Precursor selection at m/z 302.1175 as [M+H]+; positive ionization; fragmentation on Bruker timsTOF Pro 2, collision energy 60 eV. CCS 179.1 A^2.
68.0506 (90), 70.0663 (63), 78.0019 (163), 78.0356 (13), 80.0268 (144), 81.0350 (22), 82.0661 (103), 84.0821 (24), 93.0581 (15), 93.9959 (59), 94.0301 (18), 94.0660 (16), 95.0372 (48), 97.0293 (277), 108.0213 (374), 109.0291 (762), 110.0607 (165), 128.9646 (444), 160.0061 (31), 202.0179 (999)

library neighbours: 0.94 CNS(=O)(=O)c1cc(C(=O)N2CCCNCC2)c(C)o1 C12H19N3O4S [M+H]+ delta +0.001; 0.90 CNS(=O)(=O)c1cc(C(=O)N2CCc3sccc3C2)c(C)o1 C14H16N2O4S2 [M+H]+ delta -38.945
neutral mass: 301.1096
formula: C12H19N3O4S
diagnostic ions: 70.0663 = pyrrolinium (proline/pyrrolidine immonium)
smiles: CNS(=O)(=O)c1cc(C(=O)N(C)C2CCNC2)c(C)o1
name: N,2-dimethyl-5-(methylsulfamoyl)-N-(pyrrolidin-3-yl)furan-3-carboxamide
